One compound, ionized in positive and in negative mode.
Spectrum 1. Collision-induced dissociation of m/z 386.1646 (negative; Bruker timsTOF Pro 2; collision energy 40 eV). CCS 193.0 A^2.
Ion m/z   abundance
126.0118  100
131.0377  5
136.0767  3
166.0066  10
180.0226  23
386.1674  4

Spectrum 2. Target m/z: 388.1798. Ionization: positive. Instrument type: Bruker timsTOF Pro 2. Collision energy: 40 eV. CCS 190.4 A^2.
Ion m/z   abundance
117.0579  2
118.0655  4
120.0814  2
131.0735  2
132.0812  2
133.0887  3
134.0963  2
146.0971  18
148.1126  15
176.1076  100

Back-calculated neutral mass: 387.1719 from 386.1646 as [M-H]-, 387.1725 from 388.1798 as [M+H]+.
FORMULA	C21H26ClN3O2
FRAGMENTS	from the [M+H]+ precursor, 176.1076 C11H14NO+; 148.1126 C10H14N+; 146.0971 C10H12N+; 118.0655 C8H8N+
SMILES	CN(CCC(=O)Nc1cccc(Cl)c1)Cc1ccccc1N1CCOCC1
NAME	N-(3-chlorophenyl)-3-[methyl({[2-(morpholin-4-yl)phenyl]methyl})amino]propanamide
